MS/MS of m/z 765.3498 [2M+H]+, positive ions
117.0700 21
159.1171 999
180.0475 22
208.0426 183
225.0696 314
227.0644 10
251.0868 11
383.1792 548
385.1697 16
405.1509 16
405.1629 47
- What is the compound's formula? C22H26N2O2S
- Which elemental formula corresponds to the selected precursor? C44H53N4O4S2+
- Common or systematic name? 2-[(4-acetamidophenyl)sulfanyl]-N-[1-(5,6,7,8-tetrahydronaphthalen-2-yl)ethyl]acetamide
- Molecular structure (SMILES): CC(=O)Nc1ccc(SCC(=O)NC(C)c2ccc3c(c2)CCCC3)cc1
- MS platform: Bruker timsTOF Pro 2
- CE: stepped 20/40/60 eV
- CCS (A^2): 266.6
